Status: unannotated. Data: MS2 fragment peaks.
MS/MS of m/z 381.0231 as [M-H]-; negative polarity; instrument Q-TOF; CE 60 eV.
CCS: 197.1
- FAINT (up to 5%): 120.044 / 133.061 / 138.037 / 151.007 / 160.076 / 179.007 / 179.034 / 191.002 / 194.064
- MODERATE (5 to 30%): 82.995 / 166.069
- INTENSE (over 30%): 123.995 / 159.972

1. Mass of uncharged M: 382.0310
2. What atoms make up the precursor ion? C17H15Cl2N2O2S-
3. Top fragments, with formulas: 194.064 C10H12NOS-; 166.069 C9H12NS-; 159.972 C6H4Cl2N-; 123.995 C6H3ClN-; 82.995 C4H3S-
4. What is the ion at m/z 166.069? C9H12NS-
5. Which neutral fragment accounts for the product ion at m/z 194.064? C7H3Cl2NO
6. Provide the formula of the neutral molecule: C17H16Cl2N2O2S
7. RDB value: 10
8. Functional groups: amide, benzene ring, piperidine, thiophene, aryl chloride
9. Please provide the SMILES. O=C(Nc1ccc(Cl)cc1Cl)C1CCCCN1C(=O)c1ccsc1
10. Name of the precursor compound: N-(2,4-dichlorophenyl)-1-(thiophene-3-carbonyl)piperidine-2-carboxamide
